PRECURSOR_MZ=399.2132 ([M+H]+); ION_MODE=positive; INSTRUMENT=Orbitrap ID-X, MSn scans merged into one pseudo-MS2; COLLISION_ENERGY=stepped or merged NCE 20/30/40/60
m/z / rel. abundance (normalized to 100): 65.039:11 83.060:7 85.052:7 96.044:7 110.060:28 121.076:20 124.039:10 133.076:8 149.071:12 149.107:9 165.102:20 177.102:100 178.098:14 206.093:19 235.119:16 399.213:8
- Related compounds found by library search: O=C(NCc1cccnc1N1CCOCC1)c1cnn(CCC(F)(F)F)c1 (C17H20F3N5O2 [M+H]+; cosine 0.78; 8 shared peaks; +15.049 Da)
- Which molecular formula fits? C20H26N6O3
- Major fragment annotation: 177.102 C10H13N2O+, 121.076 C7H9N2+, 110.060 C6H8NO+
- Best-matching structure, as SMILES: CN1C(=O)CC(C(=O)NCc2cccnc2N2CCOCC2)C1c1nccn1C
